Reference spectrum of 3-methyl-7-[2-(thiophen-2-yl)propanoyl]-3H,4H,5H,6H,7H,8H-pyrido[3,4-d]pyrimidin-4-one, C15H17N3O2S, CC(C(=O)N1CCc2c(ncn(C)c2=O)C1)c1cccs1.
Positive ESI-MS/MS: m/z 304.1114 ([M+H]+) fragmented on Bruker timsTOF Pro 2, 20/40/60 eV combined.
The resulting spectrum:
peak_list <- data.frame(mz = c(304.112, 192.077, 111.027, 166.098, 149.071, 92.049, 80.049, 65.039),
  intensity = c(1.000, 0.864, 0.800, 0.476, 0.463, 0.345, 0.148, 0.136),
  assignment = c("C15H18N3O2S+", "C9H10N3O2+", "C6H7S+", "C8H12N3O+", "C8H9N2O+", "C6H6N+", "C5H6N+", NA))
Ion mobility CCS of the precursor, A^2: 168.7
